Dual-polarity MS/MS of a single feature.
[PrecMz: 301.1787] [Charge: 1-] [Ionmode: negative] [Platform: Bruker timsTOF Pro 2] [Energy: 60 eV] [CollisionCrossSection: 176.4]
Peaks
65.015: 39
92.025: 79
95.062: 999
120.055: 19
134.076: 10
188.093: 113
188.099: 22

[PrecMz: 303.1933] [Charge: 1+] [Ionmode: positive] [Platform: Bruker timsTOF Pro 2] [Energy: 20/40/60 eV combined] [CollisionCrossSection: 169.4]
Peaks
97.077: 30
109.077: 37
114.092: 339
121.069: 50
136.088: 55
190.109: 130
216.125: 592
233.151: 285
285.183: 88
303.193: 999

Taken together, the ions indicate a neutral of 302.1860 from 301.1787 as [M-H]-, 302.1860 from 303.1933 as [M+H]+.
{"formula": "C15H22N6O", "fragments": "from the [M+H]+ precursor, 285.183 C15H21N6+; 233.151 C11H17N6+; 216.125 C11H14N5+; 190.109 C9H12N5+; 114.092 C6H12NO+", "smiles": "Cc1cc(C)n(-c2cncc(NCCNC(=O)C(C)C)n2)n1"}
